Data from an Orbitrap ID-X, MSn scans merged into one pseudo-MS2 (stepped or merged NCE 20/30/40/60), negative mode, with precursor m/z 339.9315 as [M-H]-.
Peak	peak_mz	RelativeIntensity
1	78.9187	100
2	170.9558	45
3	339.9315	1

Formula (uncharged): C12H9BrClN3S
Which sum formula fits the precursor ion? C12H8BrClN3S-
Annotate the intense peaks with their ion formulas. 170.9558 C5H4BrN2-, 78.9187 Br-
Identify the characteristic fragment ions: 78.9187 = bromide
What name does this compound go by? N-(5-bromo-2-pyridinyl)-N'-(4-chlorophenyl)thiourea
Structure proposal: S=C(Nc1ccc(Cl)cc1)Nc1ccc(Br)cn1
